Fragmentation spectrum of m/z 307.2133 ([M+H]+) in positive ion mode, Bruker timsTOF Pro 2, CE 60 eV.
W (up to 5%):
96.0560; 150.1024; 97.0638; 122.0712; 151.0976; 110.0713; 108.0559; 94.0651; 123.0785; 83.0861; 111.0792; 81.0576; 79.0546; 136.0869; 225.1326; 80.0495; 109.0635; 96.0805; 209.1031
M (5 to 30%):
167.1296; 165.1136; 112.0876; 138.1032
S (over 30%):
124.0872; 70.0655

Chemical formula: C16H26N4O2. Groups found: amide. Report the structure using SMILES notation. CC(C)c1nnc2n1CCN(C(=O)COC1CCCCC1)C2.
